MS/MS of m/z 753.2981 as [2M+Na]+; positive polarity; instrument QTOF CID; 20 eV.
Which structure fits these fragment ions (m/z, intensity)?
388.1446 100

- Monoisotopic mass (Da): 365.1540
- From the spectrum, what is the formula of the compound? C21H20FN3O2
